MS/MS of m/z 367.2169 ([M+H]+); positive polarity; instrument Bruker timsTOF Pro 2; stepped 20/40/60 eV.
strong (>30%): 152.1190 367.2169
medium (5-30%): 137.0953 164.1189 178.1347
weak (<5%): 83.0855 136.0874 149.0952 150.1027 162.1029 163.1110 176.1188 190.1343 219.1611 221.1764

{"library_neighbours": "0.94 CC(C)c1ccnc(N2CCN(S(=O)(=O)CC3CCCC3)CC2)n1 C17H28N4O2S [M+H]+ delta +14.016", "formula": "C18H30N4O2S", "fragments": "221.1764 C12H21N4+; 178.1347 C10H16N3+; 176.1188 C10H14N3+; 164.1189 C9H14N3+; 152.1190 C8H14N3+", "smiles": "Cc1cc(C(C)C)nc(N2CCN(S(=O)(=O)CC3CCCC3)CC2)n1"}
